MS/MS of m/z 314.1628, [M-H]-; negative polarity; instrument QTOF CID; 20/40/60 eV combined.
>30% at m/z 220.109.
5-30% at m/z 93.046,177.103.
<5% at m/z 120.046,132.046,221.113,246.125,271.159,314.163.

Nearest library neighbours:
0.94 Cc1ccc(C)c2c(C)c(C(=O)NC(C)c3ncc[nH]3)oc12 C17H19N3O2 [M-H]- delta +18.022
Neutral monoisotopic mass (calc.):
315.1695
Proposed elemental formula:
C16H21N5O2
Which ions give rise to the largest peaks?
246.125 C13H16N3O2-; 220.109 C11H14N3O2-; 177.103 C10H13N2O-; 120.046 C7H6NO-; 93.046 C5H5N2-
Top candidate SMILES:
CC(NC(=O)N1CCN(c2cccc(O)c2)CC1)c1cn[nH]c1
